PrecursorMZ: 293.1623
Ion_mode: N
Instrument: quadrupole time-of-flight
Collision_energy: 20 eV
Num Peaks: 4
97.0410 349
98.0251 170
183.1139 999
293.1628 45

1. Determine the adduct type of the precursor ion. [M-H]-
2. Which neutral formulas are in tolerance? C14H22N4O3 (+1.3 ppm), C12H24F2N4S (+2.0 ppm), C12H27N2O4P (-4.3 ppm), C13H26O7 (+5.9 ppm), C12H19FN8 (-7.1 ppm); 13 CHNOPSFCl formulas within 10 ppm
3. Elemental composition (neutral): C14H22N4O3
4. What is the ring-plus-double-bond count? 6
5. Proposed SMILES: CC(C)CN1CC(C(=O)NCCc2nc(C)no2)CC1=O
6. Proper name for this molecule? N-[2-(3-methyl-1,2,4-oxadiazol-5-yl)ethyl]-1-(2-methylpropyl)-5-oxopyrrolidine-3-carboxamide
